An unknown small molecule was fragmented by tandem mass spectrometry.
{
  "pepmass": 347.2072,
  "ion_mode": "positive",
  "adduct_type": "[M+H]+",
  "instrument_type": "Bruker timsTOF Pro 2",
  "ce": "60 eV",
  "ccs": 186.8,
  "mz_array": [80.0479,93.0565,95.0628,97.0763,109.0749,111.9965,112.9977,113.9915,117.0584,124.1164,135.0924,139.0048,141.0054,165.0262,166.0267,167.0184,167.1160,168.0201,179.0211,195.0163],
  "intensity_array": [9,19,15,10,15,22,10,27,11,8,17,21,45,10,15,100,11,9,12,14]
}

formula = C18H26N4O3
name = N-({1-[2-(dimethylamino)ethyl]piperidin-4-yl}methyl)-5-(furan-2-yl)-1,2-oxazole-3-carboxamide
smiles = n1oc(-c2ccco2)cc1C(=O)NCC1CCN(CCN(C)C)CC1
